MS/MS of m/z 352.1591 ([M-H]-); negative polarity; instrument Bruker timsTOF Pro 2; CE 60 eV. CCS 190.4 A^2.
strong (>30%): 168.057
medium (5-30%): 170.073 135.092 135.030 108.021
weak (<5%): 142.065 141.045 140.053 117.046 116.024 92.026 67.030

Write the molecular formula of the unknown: C19H20FN5O
Putative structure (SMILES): O=C(Nc1ccnn1Cc1ccccc1F)c1ccn(C2CCCC2)n1
